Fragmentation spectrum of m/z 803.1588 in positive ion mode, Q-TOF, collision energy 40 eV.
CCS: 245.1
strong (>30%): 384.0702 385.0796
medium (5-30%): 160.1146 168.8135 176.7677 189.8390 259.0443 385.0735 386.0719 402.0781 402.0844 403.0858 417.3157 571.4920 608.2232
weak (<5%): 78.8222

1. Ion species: [2M+H]+
2. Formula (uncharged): C17H15ClF3N3O3
3. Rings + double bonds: 10
4. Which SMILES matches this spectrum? O=C(NCC1(C(=O)O)CC1)c1ccc(Cn2cc(Cl)c(C(F)(F)F)n2)cc1
